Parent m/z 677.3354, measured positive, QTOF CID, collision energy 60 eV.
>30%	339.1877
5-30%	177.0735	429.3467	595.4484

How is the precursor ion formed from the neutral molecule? [2M+H]+
Give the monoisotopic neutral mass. 338.1630
Candidate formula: C20H22N2O3
